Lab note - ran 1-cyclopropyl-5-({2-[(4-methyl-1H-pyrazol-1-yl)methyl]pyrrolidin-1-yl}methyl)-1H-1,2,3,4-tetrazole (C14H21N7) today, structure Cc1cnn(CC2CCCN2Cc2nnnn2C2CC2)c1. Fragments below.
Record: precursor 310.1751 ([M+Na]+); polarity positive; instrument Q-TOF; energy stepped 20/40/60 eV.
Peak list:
dominant [above 30% of base peak]: m/z 310.175 [C14H21N7Na+]; 96.081 [C6H10N+]; 178.134 [C10H16N3+]
intermediate [5-30%]: m/z 200.117 [C10H15N3Na+]; 227.127
minor [below 5%]: m/z 84.079 [C5H10N+]; 81.057 [C5H7N+]
CCS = 173.5
